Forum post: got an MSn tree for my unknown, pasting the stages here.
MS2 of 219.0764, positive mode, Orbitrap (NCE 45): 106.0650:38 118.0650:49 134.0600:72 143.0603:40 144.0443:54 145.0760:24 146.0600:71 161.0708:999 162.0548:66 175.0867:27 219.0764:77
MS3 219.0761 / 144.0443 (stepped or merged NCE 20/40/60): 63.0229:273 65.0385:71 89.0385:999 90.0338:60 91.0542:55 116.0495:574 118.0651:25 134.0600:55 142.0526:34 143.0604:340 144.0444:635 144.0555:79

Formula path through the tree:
C11H11N2O3+, minus C2H5NO2 gives C9H6NO+
Adduct: [M+H]+
Formula: C11H10N2O3
Smiles: Cc1cccc2c(=O)n(CC(=O)O)cnc12
